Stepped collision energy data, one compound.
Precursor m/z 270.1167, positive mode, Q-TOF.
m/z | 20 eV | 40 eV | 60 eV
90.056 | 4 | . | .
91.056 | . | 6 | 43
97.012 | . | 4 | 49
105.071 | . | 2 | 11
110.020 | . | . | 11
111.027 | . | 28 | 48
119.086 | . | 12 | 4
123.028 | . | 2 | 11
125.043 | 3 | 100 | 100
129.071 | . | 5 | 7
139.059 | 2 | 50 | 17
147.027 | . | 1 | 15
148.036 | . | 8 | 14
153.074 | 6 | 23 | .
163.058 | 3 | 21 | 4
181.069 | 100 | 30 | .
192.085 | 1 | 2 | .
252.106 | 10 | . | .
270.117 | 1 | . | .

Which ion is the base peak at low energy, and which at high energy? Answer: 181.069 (C10H13OS+) and 125.043 (C7H9S+), respectively.
The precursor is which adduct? [M+H]+
What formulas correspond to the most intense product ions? 181.069 C10H13OS+, 163.058 C10H11S+, 153.074 C9H13S+, 148.036 C9H8S+, 147.027 C9H7S+, 139.059 C8H11S+, 125.043 C7H9S+, 123.028 C7H7S+
Candidate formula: C13H19NO3S
Which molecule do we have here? 3-[4-(2,5-dimethylthiophen-3-yl)butanamido]propanoic acid
Propose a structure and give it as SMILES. Cc1cc(CCCC(=O)NCCC(=O)O)c(C)s1
